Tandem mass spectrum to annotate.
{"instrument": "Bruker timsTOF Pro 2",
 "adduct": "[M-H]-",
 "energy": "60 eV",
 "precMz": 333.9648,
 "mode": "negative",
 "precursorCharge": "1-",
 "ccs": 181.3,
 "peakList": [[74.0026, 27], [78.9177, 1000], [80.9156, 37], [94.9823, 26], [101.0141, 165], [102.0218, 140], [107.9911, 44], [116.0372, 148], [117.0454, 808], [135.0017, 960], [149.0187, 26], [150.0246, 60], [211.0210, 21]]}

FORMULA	C13H10BrN3OS
SMILES	O=C(Nc1sc(CC)cc1C#N)c1ccc(Br)cn1
